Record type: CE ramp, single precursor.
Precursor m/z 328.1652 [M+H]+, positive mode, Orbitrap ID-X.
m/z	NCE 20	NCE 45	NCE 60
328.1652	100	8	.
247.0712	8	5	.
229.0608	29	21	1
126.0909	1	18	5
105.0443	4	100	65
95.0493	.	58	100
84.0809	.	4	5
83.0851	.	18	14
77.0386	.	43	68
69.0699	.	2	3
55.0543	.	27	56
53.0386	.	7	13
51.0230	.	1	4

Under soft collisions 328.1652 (C18H22N3O3+) leads; under hard collisions 95.0493 (C6H7O+) leads.
FORMULA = C18H21N3O3
SMILES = COc1cc(=O)n(-c2ccccc2)nc1C(=O)N1CCC(C)CC1
